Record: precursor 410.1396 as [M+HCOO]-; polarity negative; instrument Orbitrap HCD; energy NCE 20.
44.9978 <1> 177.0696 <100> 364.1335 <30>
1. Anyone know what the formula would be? C17H23N3O4S
2. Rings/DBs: 8
3. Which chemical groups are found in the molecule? sulfonamide, urea, benzene ring, piperidine, furan
4. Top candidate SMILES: Cc1oc2ccccc2c1CNC(=O)N1CCC(CS(N)(=O)=O)CC1
